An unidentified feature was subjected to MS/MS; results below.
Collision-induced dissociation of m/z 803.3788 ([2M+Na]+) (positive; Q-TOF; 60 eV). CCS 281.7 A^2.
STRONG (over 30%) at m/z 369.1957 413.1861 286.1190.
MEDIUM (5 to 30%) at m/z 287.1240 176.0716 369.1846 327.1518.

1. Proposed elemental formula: C21H27FN2O4
2. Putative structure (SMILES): O=C(O)C1CCC(C(=O)N2CCC(OCc3ccc(F)cc3)CC2)N1C1CC1
